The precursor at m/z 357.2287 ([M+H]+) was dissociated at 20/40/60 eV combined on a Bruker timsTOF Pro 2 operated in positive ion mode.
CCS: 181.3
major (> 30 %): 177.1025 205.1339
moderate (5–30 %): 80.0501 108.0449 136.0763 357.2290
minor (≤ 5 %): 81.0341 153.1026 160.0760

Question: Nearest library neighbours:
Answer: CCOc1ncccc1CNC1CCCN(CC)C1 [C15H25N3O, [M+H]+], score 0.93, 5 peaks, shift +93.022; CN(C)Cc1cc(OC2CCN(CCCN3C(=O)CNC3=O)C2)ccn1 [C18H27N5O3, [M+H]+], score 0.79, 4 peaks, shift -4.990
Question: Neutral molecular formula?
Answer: C20H28N4O2
Question: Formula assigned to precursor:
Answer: C20H29N4O2+
Question: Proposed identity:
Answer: {[4-({1-[(6-ethoxypyridin-2-yl)methyl]pyrrolidin-3-yl}oxy)pyridin-2-yl]methyl}dimethylamine
Question: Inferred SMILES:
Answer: CCOc1cccc(CN2CCC(Oc3ccnc(CN(C)C)c3)C2)n1
